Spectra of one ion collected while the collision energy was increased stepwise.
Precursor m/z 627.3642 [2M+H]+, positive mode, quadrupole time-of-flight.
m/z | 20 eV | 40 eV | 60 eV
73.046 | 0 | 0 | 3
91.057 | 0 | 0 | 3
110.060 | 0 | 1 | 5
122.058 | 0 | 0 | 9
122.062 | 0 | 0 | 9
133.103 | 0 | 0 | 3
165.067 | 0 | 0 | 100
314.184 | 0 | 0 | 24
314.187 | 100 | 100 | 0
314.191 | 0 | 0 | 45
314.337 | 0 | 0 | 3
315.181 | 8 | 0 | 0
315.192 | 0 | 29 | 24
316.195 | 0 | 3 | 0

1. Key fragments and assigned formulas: 314.187 C18H24N3O2+
2. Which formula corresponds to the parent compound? C18H23N3O2
3. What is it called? 3-[(6-methoxypyridin-3-yl)methyl]-1-(2-methyl-1-phenylpropyl)urea
4. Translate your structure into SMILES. c1ccccc1C(NC(=O)NCc1ccc(OC)nc1)C(C)C
